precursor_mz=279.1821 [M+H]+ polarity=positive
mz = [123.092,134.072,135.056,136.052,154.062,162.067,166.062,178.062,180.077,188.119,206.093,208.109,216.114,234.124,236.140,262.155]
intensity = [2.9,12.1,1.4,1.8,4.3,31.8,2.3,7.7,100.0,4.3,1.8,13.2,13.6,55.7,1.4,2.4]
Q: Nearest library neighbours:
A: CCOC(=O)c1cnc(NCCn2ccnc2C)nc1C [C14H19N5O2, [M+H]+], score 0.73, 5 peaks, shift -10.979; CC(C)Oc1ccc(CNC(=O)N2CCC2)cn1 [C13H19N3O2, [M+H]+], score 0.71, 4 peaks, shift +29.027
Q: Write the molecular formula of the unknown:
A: C14H22N4O2
Q: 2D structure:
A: c1(C)nc(N2CCNC(C)(C)C2)ncc1C(=O)OCC
Q: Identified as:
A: ethyl 2-(3,3-dimethylpiperazin-1-yl)-4-methylpyrimidine-5-carboxylate
Q: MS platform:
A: Bruker timsTOF Pro 2
Q: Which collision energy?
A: 40 eV
Q: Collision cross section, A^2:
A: 172.5
